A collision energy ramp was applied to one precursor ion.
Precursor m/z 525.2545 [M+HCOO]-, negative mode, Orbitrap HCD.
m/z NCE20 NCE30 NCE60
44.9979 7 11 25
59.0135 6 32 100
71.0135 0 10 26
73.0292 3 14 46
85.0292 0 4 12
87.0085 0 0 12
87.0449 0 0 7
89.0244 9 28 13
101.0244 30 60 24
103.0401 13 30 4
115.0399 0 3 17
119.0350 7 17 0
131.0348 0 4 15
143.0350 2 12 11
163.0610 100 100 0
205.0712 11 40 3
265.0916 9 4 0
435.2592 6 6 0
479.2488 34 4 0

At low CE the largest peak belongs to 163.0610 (C6H11O5-); by high CE, 59.0135 (C2H3O2-) is largest.
FRAGMENTS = 479.2488 C22H39O11-, 205.0712 C8H13O6-, 163.0610 C6H11O5-, 143.0350 C6H7O4-, 131.0348 C5H7O4-, 119.0350 C4H7O4-, 115.0399 C5H7O3-, 103.0401 C4H7O3-
FORMULA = C22H40O11
SMILES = C(OC1OC(C)C(O)C(O)C1O)C1OC(OCCC(C)=CCCC(C)(C)O)C(O)C(O)C1O
